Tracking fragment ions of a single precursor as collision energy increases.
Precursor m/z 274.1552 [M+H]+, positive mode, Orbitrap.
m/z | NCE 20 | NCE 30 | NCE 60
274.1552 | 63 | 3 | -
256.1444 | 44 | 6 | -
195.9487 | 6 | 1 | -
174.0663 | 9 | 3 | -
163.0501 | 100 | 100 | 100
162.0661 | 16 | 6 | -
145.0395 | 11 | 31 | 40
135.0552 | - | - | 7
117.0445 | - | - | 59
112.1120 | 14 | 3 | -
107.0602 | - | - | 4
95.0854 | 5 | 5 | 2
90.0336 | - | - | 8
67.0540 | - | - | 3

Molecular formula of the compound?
C15H19N3O2
SMILES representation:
c1cnc2[nH]c(C(=O)NCC(O)C3CCCC3)cc2c1
